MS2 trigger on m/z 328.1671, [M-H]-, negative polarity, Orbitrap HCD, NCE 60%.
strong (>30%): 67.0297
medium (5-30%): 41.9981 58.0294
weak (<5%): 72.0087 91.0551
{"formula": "C18H23N3O3", "fragments": "67.0297 C3H3N2-; 58.0294 C2H4NO-; 41.9981 CNO-", "smiles": "c1ccccc1COCC(=O)NC1CC(Cn2ccnc2)CC1O"}
